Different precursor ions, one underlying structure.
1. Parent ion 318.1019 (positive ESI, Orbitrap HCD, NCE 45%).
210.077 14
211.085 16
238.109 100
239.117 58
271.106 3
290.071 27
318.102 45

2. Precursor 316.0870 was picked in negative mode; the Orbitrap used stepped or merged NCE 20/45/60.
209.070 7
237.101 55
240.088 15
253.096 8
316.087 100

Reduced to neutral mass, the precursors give 317.0946 from 318.1019 as [M+H]+, 317.0943 from 316.0870 as [M-H]-.
- What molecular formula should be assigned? C14H15N5O2S
- Major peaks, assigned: from the [M-H]- precursor, 237.101 C13H11N5-; 209.070 C11H7N5-
- Identify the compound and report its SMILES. CCn1cnc2c(Nc3ccc(S(C)(=O)=O)cc3)ncnc21
